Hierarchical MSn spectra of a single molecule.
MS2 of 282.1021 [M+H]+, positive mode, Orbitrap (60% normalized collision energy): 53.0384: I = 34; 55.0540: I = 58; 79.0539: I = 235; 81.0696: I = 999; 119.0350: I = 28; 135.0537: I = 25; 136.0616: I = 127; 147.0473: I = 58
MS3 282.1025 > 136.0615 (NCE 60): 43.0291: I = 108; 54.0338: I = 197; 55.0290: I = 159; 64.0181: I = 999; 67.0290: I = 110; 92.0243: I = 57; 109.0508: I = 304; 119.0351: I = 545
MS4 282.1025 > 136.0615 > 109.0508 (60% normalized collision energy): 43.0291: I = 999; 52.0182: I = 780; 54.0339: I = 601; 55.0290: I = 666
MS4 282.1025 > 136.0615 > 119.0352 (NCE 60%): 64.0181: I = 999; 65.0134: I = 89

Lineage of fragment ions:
C11H16N5O2S+ -(C6H10O2S)-> C5H6N5+ -(CHN)-> C4H5N4+
C11H16N5O2S+ -(C6H10O2S)-> C5H6N5+ -(H3N)-> C5H3N4+
1. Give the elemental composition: C11H15N5O2S
2. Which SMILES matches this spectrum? O=S1(=O)CCC(CNc2ncnc3[nH]ncc23)CC1
